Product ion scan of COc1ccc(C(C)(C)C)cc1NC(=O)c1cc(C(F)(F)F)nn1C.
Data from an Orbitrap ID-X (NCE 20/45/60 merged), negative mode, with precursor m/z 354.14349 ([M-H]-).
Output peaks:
354.14297:999[C17H19F3N3O2-] 149.03243:597[C5H4F3N2-] 79.02974:479[C4H3N2-] 68.99539:384[CF3-] 286.06765:229 308.07868:191[C15H11F3N2O2-] 64.00637:142 66.03477:57[C4H4N-] 65.01448:51 117.01564:48
